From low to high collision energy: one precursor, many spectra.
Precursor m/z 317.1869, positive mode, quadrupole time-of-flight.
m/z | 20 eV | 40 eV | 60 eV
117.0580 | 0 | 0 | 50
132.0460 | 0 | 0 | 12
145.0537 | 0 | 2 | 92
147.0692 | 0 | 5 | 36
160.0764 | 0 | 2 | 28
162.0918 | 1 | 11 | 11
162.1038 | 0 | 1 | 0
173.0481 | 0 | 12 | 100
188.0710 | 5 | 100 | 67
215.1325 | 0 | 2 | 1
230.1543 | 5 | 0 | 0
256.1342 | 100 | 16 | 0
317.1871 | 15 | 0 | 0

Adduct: [M+H]+
Fragments: 256.1342 C16H18NO2+; 188.0710 C11H10NO2+; 162.0918 C10H12NO+; 160.0764 C10H10NO+
Formula: C18H24N2O3
Smiles: COc1ccc2c(c1)c(C(=O)NCCO)c(C)n2C1CCCC1
